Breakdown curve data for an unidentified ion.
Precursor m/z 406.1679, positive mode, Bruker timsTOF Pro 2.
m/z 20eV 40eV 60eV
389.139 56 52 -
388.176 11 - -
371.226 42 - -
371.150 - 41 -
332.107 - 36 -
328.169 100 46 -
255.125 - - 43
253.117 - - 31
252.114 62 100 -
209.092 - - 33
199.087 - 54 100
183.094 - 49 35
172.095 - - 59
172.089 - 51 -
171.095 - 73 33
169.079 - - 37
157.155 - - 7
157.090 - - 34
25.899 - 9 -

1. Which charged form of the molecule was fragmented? [M+H]+
2. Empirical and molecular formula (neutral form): C22H20FN5O2
3. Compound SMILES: Cc1ccc(-c2nn(CCC#N)cc2C(=O)Nc2ccc(F)c(C(N)=O)c2)cc1C
